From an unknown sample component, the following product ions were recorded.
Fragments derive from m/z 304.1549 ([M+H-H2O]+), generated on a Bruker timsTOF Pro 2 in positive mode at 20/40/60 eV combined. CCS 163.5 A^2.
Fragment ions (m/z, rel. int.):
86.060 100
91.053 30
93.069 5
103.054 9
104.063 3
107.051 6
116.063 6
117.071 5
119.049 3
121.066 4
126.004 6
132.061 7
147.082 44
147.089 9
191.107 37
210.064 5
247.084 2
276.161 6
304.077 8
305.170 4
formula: C17H23NO5
smiles: C(=O)(O)C1COCCN1C(=O)CCCCc1ccc(OC)cc1
